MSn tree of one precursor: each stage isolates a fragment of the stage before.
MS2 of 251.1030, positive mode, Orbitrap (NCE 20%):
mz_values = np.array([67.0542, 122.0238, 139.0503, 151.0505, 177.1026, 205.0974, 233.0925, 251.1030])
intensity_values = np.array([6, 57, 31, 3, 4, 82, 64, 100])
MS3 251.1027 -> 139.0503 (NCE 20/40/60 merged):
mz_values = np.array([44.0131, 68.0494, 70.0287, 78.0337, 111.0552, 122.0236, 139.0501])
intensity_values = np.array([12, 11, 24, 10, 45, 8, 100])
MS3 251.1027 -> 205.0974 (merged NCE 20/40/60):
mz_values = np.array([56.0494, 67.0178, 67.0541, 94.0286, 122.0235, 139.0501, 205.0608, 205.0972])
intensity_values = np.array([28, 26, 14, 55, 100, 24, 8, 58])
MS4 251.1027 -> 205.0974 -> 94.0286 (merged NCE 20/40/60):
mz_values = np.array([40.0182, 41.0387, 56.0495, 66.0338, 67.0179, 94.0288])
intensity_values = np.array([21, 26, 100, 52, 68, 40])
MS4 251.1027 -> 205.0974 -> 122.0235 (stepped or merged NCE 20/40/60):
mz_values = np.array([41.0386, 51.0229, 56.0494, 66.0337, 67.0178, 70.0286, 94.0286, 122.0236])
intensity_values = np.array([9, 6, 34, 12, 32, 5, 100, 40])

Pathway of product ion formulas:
C12H15N2O4+ -(C6H8O2)-> C6H7N2O2+
C12H15N2O4+ -(CH2O2)-> C11H13N2O2+ -(C6H9NO)-> C5H4NO+
C12H15N2O4+ -(CH2O2)-> C11H13N2O2+ -(C5H9N)-> C6H4NO2+
1. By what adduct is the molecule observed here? [M+H]+
2. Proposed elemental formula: C12H14N2O4
3. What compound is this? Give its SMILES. N(CC1(C(=O)O)CCC1)C(=O)c1cc[nH]c(=O)c1
